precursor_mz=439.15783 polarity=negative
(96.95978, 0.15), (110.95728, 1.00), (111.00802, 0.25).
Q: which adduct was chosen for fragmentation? [M+Cl]-. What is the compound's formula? C20H28N4O3S. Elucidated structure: Cn1cc(S(=O)(=O)N2CCCN(C(=O)c3ccc(C(C)(C)C)cc3)CC2)cn1. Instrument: Orbitrap ID-X. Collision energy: NCE 15/20/60 merged.
